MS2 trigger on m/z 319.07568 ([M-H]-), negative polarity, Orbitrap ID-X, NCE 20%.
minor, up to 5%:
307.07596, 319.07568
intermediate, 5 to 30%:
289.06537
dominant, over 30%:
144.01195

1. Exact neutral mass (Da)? 320.0831
2. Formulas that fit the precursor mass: C15H16N2O4S (-0.4 ppm), C9H15F3N2O7 (-0.6 ppm), C10H17ClN6O2S (+2.3 ppm), C9H19Cl2FN4O3 (+3.5 ppm); 40 CHNOPSFCl formulas within 5 ppm
3. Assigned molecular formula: C15H16N2O4S
4. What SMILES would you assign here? Cn1cc(S(=O)(=O)N2CCCc3ccccc32)cc1C(=O)O
